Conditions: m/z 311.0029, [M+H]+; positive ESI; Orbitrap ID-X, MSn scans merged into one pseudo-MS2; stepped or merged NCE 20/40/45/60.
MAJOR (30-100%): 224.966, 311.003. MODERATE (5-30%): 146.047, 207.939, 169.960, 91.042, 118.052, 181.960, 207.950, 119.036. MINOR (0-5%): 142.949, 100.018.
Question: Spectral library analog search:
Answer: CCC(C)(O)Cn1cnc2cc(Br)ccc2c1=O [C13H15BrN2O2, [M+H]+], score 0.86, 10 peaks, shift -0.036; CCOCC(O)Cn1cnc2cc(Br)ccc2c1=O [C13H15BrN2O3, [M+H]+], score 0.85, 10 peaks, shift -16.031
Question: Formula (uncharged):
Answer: C12H11BrN2O3
Question: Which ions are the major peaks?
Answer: 224.966 C8H6BrN2O+, 207.939 C8H3BrNO+, 146.047 C8H6N2O+
Question: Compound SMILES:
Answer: CC(Cn1cnc2ccc(Br)cc2c1=O)C(=O)O
